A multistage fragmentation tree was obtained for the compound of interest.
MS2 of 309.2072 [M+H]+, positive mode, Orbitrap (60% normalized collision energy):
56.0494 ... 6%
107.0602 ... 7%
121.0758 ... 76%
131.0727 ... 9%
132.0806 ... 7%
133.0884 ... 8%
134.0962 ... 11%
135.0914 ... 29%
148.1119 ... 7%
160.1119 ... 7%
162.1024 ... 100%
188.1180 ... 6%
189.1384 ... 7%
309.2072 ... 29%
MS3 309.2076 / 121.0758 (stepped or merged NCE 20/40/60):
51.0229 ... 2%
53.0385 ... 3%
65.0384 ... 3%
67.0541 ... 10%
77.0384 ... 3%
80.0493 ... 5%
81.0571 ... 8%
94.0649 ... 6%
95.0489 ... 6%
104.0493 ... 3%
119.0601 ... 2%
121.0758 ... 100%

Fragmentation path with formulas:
C19H25N4+, minus C12H16N2 gives C7H9N2+
{"formula": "C19H24N4", "smiles": "Cc1cccc(N2CCN(c3ncnc4c3CCC4)CC2)c1C"}
